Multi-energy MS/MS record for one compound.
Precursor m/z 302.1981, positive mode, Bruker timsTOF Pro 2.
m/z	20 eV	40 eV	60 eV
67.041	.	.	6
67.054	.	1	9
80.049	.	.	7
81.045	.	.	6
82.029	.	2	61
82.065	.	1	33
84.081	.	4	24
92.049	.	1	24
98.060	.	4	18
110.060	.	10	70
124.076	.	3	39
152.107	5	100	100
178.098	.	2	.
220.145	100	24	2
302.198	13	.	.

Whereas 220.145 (C12H18N3O+) is the most intense fragment under gentle conditions, 152.107 (C9H14NO+) prevails under harsh ones.
Adduct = [M+H]+
Fragments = 220.145 C12H18N3O+, 152.107 C9H14NO+, 124.076 C7H10NO+, 110.060 C6H8NO+, 98.060 C5H8NO+, 92.049 C6H6N+, 84.081 C5H10N+, 82.065 C5H8N+
Formula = C16H23N5O
Smiles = Cc1nccn1CCCC(=O)N1CCCC(n2cccn2)C1
